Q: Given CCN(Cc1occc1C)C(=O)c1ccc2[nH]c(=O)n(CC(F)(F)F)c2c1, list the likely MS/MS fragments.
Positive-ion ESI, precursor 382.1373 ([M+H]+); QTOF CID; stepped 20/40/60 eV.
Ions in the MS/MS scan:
strong (>30%): 243.0387 [C10H6F3N2O2+] 95.0498
medium (5-30%): 215.0437 [C9H6F3N2O+]
weak (<5%): 187.0487 [C8H6F3N2+] 229.0592 165.0467 300.0962 [C13H13F3N3O2+]
CCS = 184.5
